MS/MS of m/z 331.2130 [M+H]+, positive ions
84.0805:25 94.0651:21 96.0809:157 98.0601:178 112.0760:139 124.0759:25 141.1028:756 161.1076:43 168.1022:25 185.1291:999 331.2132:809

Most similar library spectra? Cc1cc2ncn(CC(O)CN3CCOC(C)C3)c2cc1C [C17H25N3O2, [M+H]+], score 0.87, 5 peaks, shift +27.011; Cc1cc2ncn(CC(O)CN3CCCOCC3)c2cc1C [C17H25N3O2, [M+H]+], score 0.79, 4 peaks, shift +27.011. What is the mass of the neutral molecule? 330.2056. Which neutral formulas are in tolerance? C9H28FN8O2P (+0.1 ppm), C18H26N4O2 (+0.4 ppm), C18H34OS2 (+1.9 ppm), C11H23FN10O (+5.1 ppm), C18H31FO2S (+8.6 ppm); 20 CHNOPSFCl formulas within 10 ppm. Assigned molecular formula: C18H26N4O2. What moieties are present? amide, alcohol, tertiary amine, benzene ring, piperidine, imidazole. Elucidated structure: Cc1cc2ncn(CC(O)CN3CCC(C(N)=O)CC3)c2cc1C. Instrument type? Bruker timsTOF Pro 2. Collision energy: 20/40/60 eV combined. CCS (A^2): 175.3.
